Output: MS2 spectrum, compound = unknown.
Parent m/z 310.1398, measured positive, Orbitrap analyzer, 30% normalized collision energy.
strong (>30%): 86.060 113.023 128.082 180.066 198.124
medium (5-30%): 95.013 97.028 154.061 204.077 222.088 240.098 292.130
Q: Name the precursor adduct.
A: [M+H]+
Q: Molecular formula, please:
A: C14H19N3O5
Q: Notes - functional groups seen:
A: carboxylic acid, amide, morpholine
Q: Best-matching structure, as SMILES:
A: CC(C)c1nc(C2CN(C(=O)C3(C(=O)O)CC3)CCO2)no1
